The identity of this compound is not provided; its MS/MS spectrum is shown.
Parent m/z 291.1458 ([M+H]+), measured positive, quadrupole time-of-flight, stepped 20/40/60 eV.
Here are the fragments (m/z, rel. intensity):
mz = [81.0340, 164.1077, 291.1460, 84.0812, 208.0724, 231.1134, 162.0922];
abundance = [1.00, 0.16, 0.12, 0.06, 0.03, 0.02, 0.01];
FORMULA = C14H18N4O3
SMILES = COC(=O)c1cn(C2CCN(Cc3ccco3)CC2)nn1
